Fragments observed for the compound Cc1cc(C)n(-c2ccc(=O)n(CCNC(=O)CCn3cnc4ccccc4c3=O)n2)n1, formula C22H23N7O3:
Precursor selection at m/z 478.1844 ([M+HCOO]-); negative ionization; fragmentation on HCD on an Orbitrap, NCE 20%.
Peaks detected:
{"mzs": [44.998,145.040,189.077,432.179],
 "intensities": [0.95,0.31,1.00,0.39]}
